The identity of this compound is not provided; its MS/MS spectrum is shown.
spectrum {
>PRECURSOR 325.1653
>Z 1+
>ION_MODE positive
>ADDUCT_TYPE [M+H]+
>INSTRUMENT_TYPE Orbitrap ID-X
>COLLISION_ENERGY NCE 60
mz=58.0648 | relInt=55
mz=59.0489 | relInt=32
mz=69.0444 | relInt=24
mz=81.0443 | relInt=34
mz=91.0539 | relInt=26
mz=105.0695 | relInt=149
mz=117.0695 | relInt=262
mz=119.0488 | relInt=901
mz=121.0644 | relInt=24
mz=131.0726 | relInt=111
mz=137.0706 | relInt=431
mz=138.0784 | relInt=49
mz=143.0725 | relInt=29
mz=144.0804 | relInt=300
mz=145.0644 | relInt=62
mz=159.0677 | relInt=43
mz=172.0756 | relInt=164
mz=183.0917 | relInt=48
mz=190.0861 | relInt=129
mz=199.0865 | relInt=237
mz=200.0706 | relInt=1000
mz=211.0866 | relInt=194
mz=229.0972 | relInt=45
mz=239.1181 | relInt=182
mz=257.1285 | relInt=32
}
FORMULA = C18H20N4O2
GROUPS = amide, benzene ring, imidazole
SMILES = c1cc(C)ccc1-c1cc(CC(=O)NCCCn2ccnc2)no1
